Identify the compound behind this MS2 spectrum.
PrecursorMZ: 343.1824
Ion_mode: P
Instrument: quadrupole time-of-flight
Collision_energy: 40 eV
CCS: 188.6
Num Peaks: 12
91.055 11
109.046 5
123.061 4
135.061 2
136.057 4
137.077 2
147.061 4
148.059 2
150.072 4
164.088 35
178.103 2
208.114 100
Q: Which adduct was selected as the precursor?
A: [M+H]+
Q: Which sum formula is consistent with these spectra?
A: C20H23FN2O2
Q: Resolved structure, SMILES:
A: CC(C(=O)NCc1ccccc1)N1CCOC(c2cccc(F)c2)C1
Q: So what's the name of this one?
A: N-benzyl-2-[2-(3-fluorophenyl)morpholin-4-yl]propanamide
